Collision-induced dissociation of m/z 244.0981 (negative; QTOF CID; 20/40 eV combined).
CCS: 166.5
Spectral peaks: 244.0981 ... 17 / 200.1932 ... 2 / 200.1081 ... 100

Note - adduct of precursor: [M-H]-
Elemental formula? C14H15NO3
Identify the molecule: 4-(4-methylidenepiperidine-1-carbonyl)benzoic acid
Structure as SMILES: c1cc(C(=O)O)ccc1C(=O)N1CCC(=C)CC1
